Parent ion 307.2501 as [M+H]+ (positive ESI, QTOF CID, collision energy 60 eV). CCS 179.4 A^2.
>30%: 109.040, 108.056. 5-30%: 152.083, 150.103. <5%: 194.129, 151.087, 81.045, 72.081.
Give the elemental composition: C17H30N4O. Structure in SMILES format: Cc1cc(C(=O)N(CCN(C)C)C2CCCC2)nn1C(C)C. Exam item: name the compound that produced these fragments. N-cyclopentyl-N-[2-(dimethylamino)ethyl]-5-methyl-1-(propan-2-yl)-1H-pyrazole-3-carboxamide.
